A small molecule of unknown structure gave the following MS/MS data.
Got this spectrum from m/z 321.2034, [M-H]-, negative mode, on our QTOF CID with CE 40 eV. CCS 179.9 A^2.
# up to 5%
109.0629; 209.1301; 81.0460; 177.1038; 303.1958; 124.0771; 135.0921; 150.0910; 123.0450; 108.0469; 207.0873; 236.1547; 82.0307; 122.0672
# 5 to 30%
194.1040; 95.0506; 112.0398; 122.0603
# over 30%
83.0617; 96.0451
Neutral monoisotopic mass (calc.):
322.2117
Precursor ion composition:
C15H25N6O2-
Peak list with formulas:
194.1040 C8H12N5O-; 96.0451 C5H6NO-; 95.0506 C6H7O-
m/z 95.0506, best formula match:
C6H7O-
Determine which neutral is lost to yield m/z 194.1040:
C7H13NO
Neutral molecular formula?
C15H26N6O2
double_bond_equivalents:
6
List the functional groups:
amide, alcohol, tertiary amine, piperidine
Putative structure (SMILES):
CCCn1nnnc1CN1CCC(C(O)C(=O)NC2CC2)CC1
